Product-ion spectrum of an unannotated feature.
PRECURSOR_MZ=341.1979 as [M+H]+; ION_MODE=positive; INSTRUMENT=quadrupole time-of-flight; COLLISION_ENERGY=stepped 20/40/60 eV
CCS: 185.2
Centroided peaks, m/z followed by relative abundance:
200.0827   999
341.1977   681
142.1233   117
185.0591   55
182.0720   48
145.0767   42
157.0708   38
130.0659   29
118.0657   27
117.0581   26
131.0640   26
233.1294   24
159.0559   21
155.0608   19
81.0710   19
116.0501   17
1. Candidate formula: C19H24N4O2
2. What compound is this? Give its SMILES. Cn1ncc(NC(=O)N2CCOCC3(CCC3)C2)c1-c1ccccc1
3. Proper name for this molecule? N-(1-methyl-5-phenyl-1H-pyrazol-4-yl)-6-oxa-9-azaspiro[3.6]decane-9-carboxamide
